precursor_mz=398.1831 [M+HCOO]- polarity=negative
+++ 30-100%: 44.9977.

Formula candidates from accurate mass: C15H28FNO7 (-0.2 ppm), C19H23N5O2 (-0.8 ppm), C16H27ClF3N3 (+1.0 ppm), C16H32FNO2S2 (-2.7 ppm); 17 CHNOPSFCl formulas within 5 ppm
Molecular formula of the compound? C19H23N5O2
What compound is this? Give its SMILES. o1nc(C(C)C)c2c(C(=O)N3CCCC(n4ccnc4)C3)cc(C)nc12
Instrument: Orbitrap ID-X
Which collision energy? NCE 15%
